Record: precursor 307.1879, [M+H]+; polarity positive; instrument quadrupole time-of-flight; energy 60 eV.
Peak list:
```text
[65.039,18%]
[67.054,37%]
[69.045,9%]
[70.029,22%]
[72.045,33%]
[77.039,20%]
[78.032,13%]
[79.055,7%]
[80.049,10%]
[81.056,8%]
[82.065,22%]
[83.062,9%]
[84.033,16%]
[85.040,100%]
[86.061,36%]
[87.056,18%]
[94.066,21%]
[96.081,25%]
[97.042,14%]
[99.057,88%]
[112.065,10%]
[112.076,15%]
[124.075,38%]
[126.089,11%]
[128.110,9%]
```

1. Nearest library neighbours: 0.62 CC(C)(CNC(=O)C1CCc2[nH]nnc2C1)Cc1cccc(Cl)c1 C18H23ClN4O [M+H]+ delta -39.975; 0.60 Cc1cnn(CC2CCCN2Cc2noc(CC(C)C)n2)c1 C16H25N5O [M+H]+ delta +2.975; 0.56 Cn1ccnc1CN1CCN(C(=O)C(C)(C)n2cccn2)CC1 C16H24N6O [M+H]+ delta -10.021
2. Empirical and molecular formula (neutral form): C14H22N6O2
3. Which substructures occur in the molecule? urea; morpholine
4. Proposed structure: c1(CNC(=O)N2CCOCC2C2CC2)nnnn1CC1CC1
